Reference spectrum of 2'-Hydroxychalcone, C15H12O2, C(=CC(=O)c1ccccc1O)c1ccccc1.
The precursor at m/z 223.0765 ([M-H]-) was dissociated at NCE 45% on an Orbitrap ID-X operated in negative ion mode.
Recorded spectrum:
# large (> 30 %)
117.035 [C8H5O-] 195.082 [C14H11O-]
# medium (5–30 %)
93.035 [C6H5O-] 193.066 221.061 223.077 [C15H11O2-]
# small (≤ 5 %)
119.050 [C8H7O-] 145.030 [C9H5O2-] 205.066 [C15H9O-]
